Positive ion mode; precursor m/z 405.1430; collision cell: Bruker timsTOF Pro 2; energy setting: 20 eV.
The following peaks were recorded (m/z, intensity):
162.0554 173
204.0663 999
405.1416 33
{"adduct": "[M+H]+", "formula": "C21H19F3N2O3", "smiles": "O=C(CCN1C(=O)COc2ccccc21)N1CCCc2cc(C(F)(F)F)ccc21"}
